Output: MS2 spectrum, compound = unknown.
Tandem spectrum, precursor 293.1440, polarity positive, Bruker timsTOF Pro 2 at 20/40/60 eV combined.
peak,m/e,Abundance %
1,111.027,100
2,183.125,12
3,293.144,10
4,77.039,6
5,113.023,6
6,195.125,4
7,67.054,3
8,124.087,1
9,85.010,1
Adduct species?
[M+H]+
How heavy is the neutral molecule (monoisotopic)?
292.1358
Precursor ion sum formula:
C14H21N4OS+
Key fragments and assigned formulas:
195.125 C9H15N4O+, 183.125 C8H15N4O+, 111.027 C6H7S+
Label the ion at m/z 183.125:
C8H15N4O+
Neutral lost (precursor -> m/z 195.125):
C5H6S
Determine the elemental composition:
C14H20N4OS
RDBE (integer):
7
Anyone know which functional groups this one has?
tertiary amine; morpholine; thiophene
Suggested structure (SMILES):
CCn1cnnc1C1CN(Cc2sccc2C)CCO1
